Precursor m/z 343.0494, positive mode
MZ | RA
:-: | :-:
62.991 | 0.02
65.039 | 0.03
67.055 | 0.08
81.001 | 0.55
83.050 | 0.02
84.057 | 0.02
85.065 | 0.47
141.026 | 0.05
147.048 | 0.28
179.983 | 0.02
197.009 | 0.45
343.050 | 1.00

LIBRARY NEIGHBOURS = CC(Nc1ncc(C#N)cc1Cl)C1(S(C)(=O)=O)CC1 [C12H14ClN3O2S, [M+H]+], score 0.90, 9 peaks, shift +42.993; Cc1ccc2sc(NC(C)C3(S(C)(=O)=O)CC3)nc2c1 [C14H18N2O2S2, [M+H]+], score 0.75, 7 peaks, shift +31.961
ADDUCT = [M+H]+
NEUTRAL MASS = 342.0417
FORMULA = C12H14ClF3N2O2S
PRECURSOR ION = C12H15ClF3N2O2S+
FRAGMENTS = 197.009 C6H5ClF3N2+; 147.048 C6H11O2S+; 141.026 C6H3F2N2+; 81.001 CH5O2S+; 67.055 C5H7+
SMILES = CC(Nc1ncc(C(F)(F)F)cc1Cl)C1(S(C)(=O)=O)CC1
NAME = 3-chloro-N-[1-(1-methanesulfonylcyclopropyl)ethyl]-5-(trifluoromethyl)pyridin-2-amine
INSTRUMENT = Bruker timsTOF Pro 2
COLLISION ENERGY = 20/40/60 eV combined
CCS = 168.4
